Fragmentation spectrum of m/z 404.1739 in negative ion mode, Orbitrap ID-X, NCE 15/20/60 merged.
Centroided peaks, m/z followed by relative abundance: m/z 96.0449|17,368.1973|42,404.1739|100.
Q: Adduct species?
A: [M+Cl]-
Q: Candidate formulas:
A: C11H25F2N9O3 (-0.9 ppm), C19H29F2N3S (-1.4 ppm), C21H27N3O3 (-2.0 ppm), C14H24FN9O2 (+2.2 ppm), C12H29FN7O3P (-2.3 ppm); 22 CHNOPSFCl formulas within 5 ppm
Q: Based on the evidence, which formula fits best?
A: C21H27N3O3
Q: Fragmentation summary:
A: 368.1973 C21H26N3O3-, 96.0449 C5H6NO-
Q: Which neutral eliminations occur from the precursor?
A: ClH (hydrogen chloride) to 368.1973
Q: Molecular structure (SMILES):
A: C1CN(C(=O)Cc2c[nH]c3c(CC)cccc23)CCC12NC(=O)C(CC)O2
